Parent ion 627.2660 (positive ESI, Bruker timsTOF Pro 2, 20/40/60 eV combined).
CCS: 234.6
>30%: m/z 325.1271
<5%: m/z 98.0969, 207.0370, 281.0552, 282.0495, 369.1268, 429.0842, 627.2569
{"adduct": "[2M+Na]+", "formula": "C15H18N4O3", "precursor_ion": "C30H36N8NaO6+", "groups": "amide; alcohol; methoxy; benzene ring; pyrrolidine", "smiles": "COC1CC(CO)N(C(=O)c2cccc(-c3ncn[nH]3)c2)C1", "name": "[(2S,4S)-4-methoxy-1-[3-(1H-1,2,4-triazol-5-yl)benzoyl]pyrrolidin-2-yl]methanol"}
